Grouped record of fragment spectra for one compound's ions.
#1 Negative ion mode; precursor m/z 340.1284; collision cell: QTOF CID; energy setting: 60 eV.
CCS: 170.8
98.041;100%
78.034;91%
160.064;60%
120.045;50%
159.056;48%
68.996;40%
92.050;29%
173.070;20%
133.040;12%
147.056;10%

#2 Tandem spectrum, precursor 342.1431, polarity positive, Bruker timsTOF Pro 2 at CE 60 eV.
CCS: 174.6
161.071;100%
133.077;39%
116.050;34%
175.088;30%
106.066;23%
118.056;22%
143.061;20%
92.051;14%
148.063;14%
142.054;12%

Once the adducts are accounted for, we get 341.1357 from 340.1284 as [M-H]-; 341.1358 from 342.1431 as [M+H]+.
FORMULA	C16H18F3N3O2
FRAGMENTS	from the [M-H]- precursor, 160.064 C9H8N2O-; 159.056 C9H7N2O-; 120.045 C7H6NO-; 98.041 C5H5FN-; 78.034 C5H4N-
SMILES	C=CCN(CC(F)(F)F)C(=O)CCc1c(C)[nH]c(=O)c(C#N)c1C
